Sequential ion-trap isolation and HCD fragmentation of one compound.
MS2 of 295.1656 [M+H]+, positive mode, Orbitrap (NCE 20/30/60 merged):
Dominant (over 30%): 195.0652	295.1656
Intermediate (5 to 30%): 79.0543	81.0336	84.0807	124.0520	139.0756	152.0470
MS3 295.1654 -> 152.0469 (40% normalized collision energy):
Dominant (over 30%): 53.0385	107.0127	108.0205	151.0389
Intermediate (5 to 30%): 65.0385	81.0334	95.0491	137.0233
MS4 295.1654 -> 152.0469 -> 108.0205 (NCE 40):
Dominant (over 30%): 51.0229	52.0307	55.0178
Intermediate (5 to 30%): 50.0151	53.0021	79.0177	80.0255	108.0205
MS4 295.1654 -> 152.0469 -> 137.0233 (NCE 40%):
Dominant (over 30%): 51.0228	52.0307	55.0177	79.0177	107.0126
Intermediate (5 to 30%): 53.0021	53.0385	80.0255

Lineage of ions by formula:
C15H23N2O4+ -(C7H15N2O)-> C8H8O3+ -(C2H4O)-> C6H4O2+
C15H23N2O4+ -(C7H15N2O)-> C8H8O3+ -(CH3)-> C7H5O3+
Elemental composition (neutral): C15H22N2O4. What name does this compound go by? troxipide. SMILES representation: COc1cc(C(=O)NC2CCCNC2)cc(OC)c1OC.
